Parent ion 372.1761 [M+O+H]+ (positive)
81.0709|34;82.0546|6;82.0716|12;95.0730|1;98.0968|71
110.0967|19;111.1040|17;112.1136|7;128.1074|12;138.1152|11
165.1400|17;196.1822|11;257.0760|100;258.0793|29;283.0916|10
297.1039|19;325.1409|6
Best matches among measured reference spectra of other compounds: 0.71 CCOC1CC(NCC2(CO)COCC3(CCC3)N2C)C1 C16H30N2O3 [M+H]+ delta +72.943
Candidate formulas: C17H26FN3O2S (+2.6 ppm), C22H26FNS (-8.7 ppm), C15H25F4N3S (+9.5 ppm); 45 CHNOPSFCl formulas within 10 ppm
Which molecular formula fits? C17H26FN3O2S
Structure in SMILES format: CN1CCCCC1CN1CCN(S(=O)(=O)c2ccccc2F)CC1
Instrument: Bruker timsTOF Pro 2
Which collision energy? 40 eV
CCS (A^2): 187.0
